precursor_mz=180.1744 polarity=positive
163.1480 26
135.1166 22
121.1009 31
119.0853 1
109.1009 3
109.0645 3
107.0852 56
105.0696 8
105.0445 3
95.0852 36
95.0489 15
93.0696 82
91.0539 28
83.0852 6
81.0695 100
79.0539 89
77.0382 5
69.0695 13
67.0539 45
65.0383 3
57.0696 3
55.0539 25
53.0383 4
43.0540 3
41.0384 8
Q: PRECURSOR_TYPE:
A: [M+H]+
Q: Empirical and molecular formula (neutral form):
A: C12H21N
Q: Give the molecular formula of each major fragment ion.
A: 107.0852 C8H11+, 93.0696 C7H9+, 81.0695 C6H9+, 79.0539 C6H7+, 67.0539 C5H7+
Q: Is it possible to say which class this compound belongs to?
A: Amines
Q: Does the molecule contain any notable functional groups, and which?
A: primary amine
Q: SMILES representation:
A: CC(N)C12CC3CC(CC(C3)C1)C2
Q: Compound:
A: rimantadine
Q: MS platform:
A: Orbitrap ID-X
Q: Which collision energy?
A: 60% (normalized)
